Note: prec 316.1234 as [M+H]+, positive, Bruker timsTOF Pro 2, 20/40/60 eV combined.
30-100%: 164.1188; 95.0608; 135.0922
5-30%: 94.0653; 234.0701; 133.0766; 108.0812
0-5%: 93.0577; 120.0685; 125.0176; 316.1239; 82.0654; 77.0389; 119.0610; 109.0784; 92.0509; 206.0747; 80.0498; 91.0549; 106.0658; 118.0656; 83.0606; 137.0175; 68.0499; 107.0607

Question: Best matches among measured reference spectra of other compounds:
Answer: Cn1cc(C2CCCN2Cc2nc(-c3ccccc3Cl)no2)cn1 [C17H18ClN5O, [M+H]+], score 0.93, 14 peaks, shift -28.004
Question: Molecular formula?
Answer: C15H17N5OS
Question: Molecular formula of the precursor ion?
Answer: C15H18N5OS+
Question: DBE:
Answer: 10
Question: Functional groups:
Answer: tertiary amine, pyrrolidine, thiophene, pyrazole
Question: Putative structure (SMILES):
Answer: Cn1cc(C2CCCN2Cc2nc(-c3ccsc3)no2)cn1
